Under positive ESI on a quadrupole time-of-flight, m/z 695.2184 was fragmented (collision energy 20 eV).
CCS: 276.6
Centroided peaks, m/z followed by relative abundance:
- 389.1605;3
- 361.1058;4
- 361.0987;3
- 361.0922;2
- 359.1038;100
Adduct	[2M+Na]+
Formula	C16H20N2O4S
Rdbe	8
